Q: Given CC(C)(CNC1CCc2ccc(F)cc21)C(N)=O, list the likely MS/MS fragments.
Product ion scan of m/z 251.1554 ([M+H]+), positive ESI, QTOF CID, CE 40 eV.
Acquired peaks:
mz,intensity,formula
72.0821,33,C4H10N+
100.0765,144,C5H10NO+
109.0460,125,C7H6F+
115.0555,282,
133.0458,132,C9H6F+
135.0615,999,C9H8F+
